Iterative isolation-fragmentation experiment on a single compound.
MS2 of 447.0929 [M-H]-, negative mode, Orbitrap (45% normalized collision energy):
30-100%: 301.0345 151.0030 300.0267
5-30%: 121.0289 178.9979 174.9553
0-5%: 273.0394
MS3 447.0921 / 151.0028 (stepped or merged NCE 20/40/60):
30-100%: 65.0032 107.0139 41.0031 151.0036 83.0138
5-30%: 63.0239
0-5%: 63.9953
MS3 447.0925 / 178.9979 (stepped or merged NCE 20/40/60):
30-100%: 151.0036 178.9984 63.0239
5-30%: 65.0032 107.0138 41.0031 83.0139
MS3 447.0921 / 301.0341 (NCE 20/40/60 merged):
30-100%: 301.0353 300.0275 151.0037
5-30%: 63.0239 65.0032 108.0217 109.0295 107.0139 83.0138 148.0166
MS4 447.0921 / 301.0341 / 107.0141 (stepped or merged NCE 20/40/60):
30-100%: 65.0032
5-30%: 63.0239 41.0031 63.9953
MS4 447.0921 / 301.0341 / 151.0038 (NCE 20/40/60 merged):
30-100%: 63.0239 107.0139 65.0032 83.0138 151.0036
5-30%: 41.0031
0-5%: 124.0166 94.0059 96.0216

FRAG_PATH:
C21H19O11-, minus C6H10O4 gives C15H9O7-, minus C9H6O5 gives C6H3O2-
FORMULA	C21H20O11
CLASS	Flavonoids
SMILES	CC1OC(Oc2cc(O)c3c(=O)c(O)c(-c4ccc(O)c(O)c4)oc3c2)C(O)C(O)C1O
NAME	Vincetoxicoside B
REPORTED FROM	Hypericum japonicum, Arabidopsis thaliana
